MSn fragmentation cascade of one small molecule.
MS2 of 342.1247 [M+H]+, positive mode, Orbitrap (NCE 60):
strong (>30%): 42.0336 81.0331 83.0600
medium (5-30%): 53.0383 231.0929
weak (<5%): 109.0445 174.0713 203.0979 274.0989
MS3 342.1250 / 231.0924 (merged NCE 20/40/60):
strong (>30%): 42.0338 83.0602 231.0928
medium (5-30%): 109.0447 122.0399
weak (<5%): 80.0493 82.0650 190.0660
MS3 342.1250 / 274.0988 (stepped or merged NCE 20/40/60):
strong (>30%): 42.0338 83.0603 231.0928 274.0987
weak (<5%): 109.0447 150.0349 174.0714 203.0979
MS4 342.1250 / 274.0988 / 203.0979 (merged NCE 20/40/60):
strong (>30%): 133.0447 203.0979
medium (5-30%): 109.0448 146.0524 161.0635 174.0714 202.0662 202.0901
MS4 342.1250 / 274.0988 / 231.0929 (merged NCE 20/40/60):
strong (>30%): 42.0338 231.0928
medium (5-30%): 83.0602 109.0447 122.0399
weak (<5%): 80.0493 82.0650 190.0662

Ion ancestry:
C18H17FN3O3+, minus C5H5NO2 gives C13H12FN2O+
C18H17FN3O3+, minus C4H4O gives C14H13FN3O2+, minus C2HNO2 gives C12H12FN2+
C18H17FN3O3+, minus C4H4O gives C14H13FN3O2+, minus CHNO gives C13H12FN2O+
{"formula": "C18H16FN3O3", "smiles": "CN1C(=O)NC(c2ccc(F)cc2)C2=C1CN(Cc1ccco1)C2=O"}
